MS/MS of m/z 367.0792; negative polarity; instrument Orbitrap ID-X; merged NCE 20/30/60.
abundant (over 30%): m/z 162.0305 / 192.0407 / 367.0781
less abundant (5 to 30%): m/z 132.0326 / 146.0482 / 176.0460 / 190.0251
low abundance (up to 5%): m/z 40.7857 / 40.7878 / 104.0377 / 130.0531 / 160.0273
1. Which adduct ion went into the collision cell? [M-H]-
2. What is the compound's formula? C16H12N6O5
3. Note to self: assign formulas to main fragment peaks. 192.0407 C8H6N3O3-, 190.0251 C8H4N3O3-, 176.0460 C8H6N3O2-, 162.0305 C7H4N3O2-
4. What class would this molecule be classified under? Organoheterocyclic compounds / Benzimidazoles
5. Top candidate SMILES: c1([N+](=O)[O-])ccc2nc(COCc3nc4ccc([N+](=O)[O-])cc4[nH]3)[nH]c2c1
